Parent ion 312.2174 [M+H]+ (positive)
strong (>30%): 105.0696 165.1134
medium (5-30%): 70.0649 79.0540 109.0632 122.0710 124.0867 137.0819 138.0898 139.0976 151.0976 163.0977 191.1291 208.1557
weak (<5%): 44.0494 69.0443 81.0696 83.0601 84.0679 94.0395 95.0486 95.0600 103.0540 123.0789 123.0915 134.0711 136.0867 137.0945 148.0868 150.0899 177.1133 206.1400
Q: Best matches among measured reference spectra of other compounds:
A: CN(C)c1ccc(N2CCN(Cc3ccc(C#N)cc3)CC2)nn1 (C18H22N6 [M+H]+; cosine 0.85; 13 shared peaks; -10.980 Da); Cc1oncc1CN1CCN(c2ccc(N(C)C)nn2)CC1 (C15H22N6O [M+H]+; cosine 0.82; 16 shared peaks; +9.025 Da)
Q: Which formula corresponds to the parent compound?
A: C18H25N5
Q: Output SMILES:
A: CC(c1ccccc1)N1CCN(c2ccc(N(C)C)nn2)CC1
Q: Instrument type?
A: Orbitrap ID-X
Q: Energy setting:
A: 60% (normalized)
